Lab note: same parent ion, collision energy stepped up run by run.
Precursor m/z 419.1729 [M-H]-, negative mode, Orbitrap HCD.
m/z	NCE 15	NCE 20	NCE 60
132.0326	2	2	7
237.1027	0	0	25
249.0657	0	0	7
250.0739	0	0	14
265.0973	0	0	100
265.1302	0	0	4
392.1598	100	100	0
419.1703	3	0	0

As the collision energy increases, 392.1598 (C22H22N3O4-) gives way to 265.0973 (C16H13N2O2-) as the dominant ion.
What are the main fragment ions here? 392.1598 C22H22N3O4-, 265.0973 C16H13N2O2-, 237.1027 C15H13N2O-. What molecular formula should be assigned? C23H24N4O4. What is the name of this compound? brensocatib. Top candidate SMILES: Cn1c(=O)oc2ccc(-c3ccc(CC(C#N)NC(=O)C4CNCCCO4)cc3)cc21.
